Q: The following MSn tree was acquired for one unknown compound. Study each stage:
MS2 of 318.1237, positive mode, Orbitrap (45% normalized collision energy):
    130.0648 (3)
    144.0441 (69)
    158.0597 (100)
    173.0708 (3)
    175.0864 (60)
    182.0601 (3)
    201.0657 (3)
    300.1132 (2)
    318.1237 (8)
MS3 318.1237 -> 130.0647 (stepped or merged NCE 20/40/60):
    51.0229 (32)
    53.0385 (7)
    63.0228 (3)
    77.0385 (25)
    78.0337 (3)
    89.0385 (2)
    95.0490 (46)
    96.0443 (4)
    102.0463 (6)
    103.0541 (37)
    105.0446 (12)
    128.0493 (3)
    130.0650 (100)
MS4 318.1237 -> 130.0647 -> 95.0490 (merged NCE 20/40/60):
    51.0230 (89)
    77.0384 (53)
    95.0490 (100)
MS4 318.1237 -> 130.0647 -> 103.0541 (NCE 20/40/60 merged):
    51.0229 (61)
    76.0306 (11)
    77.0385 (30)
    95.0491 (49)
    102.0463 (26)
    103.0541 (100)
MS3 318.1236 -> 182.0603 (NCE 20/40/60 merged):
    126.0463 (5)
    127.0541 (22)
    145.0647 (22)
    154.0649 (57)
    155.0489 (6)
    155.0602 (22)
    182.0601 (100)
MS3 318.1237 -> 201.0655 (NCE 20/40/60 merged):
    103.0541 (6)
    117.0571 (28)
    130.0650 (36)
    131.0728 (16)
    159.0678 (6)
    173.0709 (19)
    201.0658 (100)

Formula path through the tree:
C19H16N3O2+ -(C10H8N2O2)-> C9H8N+ -(CHN)-> C8H7+
C19H16N3O2+ -(C8H7N)-> C11H9N2O2+
Q: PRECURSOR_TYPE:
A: [M+H]+
Q: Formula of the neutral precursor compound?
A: C19H15N3O2
Q: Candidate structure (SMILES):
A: O=C(NCc1ccc(-c2ccoc2)nc1)c1c[nH]c2ccccc12
